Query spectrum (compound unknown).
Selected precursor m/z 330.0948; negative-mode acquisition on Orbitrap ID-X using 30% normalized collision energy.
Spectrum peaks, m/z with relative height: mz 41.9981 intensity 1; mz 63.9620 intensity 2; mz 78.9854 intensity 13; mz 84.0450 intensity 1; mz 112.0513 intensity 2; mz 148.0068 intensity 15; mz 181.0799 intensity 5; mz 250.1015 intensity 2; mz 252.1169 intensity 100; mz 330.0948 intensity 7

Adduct [M-H]- -> M = 330.0948 + 1.0073 = 331.1021 Da
Even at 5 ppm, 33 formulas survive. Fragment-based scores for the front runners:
C12H23ClFNO4S +0.1 ppm, 99%
C11H23FNO5PS +0.7 ppm, 99%
C13H21N3O3S2 -1.1 ppm, 100%
Going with C13H21N3O3S2 here - most fragments fit it, -1.1 ppm off, RDBE 5.
Top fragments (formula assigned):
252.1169 C12H18N3OS-, loss of CH2O2S
181.0799 C9H13N2S-, loss of C4H7NO3S
148.0068 C4H6NO3S-, loss of C9H14N2S
78.9854 CH3O2S-, loss of C12H17N3OS
Everything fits CCC1CCc2nc(NC(=O)CN(C)S(C)(=O)=O)sc2C1, a C13H21N3O3S2 molecule.
